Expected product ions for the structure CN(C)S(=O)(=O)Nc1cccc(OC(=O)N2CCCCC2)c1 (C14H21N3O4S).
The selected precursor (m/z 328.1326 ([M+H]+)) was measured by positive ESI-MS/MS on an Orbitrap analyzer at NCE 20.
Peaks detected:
328.1332 / 18 (C14H22N3O4S+) | 283.0761 / 6 (C12H15N2O4S+) | 219.1137 / 2 (C12H15N2O2+) | 112.0755 / 100 (C6H10NO+) | 69.0696 / 5 (C5H9+) | 46.0650 / 3 (C2H8N+)
